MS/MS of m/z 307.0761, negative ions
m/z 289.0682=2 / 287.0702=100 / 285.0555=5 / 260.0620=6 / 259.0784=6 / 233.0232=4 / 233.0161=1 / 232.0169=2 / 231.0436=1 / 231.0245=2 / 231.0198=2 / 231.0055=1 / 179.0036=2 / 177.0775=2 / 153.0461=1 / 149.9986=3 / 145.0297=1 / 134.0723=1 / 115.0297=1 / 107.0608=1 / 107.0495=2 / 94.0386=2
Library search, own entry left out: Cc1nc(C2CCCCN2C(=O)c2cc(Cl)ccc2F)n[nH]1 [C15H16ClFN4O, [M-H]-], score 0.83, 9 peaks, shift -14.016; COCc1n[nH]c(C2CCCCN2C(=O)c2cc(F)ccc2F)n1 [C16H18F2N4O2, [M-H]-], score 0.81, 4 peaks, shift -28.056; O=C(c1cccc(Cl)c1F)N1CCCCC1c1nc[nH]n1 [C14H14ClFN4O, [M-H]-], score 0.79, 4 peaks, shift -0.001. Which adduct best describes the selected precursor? [M-H]-. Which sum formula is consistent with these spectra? C14H14ClFN4O. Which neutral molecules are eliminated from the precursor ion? FH (hydrogen fluoride) to 287.0702. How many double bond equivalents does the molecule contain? 9. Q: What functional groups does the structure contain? amide, benzene ring, piperidine, aryl fluoride, aryl chloride. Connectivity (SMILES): O=C(c1cc(Cl)ccc1F)N1CCCCC1c1nc[nH]n1. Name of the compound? 1-(5-chloro-2-fluorobenzoyl)-2-(1H-1,2,4-triazol-3-yl)piperidine. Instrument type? Bruker timsTOF Pro 2. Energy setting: stepped 20/40/60 eV. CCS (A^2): 233.4.
